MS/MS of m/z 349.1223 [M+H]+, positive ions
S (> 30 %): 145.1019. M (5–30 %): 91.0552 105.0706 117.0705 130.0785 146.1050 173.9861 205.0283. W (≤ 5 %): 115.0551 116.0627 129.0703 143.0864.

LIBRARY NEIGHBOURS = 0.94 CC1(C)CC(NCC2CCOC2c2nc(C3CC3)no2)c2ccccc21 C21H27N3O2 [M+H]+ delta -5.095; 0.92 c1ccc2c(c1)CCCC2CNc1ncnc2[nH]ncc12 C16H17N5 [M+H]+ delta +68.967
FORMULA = C17H20N2O4S
DIAGNOSTIC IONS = 91.0552 = benzyl/tropylium
SMILES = O=S(=O)(NC)c1ccc(C(=O)NC2CCCCc3ccccc32)o1
INSTRUMENT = Bruker timsTOF Pro 2
COLLISION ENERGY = stepped 20/40/60 eV
CCS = 181.9
